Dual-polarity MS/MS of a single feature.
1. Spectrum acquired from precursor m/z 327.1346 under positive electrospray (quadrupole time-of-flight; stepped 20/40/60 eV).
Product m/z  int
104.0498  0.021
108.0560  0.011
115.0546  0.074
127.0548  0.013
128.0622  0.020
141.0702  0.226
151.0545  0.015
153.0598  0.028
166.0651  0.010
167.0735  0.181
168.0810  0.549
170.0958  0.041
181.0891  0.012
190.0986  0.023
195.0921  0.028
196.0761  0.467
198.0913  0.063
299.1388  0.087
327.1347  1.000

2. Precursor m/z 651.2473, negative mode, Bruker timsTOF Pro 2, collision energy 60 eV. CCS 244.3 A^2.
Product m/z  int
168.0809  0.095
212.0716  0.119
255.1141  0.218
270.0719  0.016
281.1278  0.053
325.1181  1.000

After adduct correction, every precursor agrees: 326.1273 from 327.1346 as [M+H]+; 326.1273 from 651.2473 as [2M-H]-.
Empirical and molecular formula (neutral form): C18H18N2O4. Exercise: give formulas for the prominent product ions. from the [M+H]+ precursor, 299.1388 C17H19N2O3+, 198.0913 C13H12NO+, 196.0761 C13H10NO+, 168.0810 C12H10N+, 167.0735 C12H9N+. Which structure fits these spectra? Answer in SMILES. Cc1nc(-c2ccccc2)ccc1C(=O)N1CCOC(C(=O)O)C1.
